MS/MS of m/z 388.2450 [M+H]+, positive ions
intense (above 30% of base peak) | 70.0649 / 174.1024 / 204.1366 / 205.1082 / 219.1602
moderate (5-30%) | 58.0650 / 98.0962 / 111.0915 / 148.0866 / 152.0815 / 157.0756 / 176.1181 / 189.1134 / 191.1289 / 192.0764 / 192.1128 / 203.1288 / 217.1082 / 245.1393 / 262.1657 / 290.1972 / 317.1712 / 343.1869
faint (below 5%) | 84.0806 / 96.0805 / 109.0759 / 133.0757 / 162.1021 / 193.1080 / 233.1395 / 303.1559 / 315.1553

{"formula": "C19H29N7O2", "diagnostic_ions": "70.0649 = pyrrolinium (proline/pyrrolidine immonium)", "rdbe": "9", "smiles": "CCc1noc(CN(C)C(=O)c2nc(C)c(C)c(N3CCC(N(C)C)C3)n2)n1", "instrument": "Orbitrap ID-X", "collision_energy": "NCE 45%"}
